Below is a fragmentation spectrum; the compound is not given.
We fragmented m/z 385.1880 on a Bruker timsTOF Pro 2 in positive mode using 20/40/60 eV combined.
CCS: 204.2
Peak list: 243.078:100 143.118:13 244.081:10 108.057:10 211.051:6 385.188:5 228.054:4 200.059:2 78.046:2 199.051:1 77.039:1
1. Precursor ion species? [M+H]+
2. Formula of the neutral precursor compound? C20H24N4O4
3. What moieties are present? methoxy, tertiary amine, urea, benzene ring, pyridine, piperazine, morpholine
4. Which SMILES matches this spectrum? COc1ccc(Oc2ccc(NC(=O)N3CCN4CCOCC4C3)cn2)cc1
5. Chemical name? N-[6-(4-methoxyphenoxy)pyridin-3-yl]-octahydropyrazino[2,1-c][1,4]oxazine-8-carboxamide
